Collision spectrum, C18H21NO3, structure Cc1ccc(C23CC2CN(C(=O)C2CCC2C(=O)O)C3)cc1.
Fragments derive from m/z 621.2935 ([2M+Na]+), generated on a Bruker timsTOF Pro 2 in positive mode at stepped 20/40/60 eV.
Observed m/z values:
> (322.142;100)
> (197.115;3)
> (196.111;2)
> (149.020;17)
